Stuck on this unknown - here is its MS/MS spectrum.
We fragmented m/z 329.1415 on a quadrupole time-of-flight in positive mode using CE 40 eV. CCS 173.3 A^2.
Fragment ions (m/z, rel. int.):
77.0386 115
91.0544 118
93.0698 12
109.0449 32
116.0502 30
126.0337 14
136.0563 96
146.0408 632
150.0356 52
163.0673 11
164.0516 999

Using [M+H]+, the arithmetic 329.1415 - 1.0073 gives 328.1342 Da for M.
formula_candidates=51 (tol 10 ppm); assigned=C17H17FN4O2; error=+2.0 ppm; rdbe=11
Explained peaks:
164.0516 C9H7FNO+, loss of C8H11N3O
150.0356 C8H5FNO+, loss of C9H13N3O
146.0408 C9H5FN+, loss of C8H13N3O2
136.0563 C8H7FN+, loss of C9H11N3O2
109.0449 C7H6F+, loss of C10H12N4O2; fluorobenzyl
91.0544 C7H7+, loss of C10H11FN4O2; benzyl/tropylium
77.0386 C6H5+, loss of C11H13FN4O2; phenyl
Our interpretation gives N-{2-[3-(but-3-yn-1-yl)-3H-diazirin-3-yl]ethyl}-2-(7-fluoro-2-oxo-2,3-dihydro-1H-indol-3-yl)acetamide (C17H17FN4O2): C#CCCC1(CCNC(=O)CC2C(=O)Nc3c(F)cccc32)N=N1
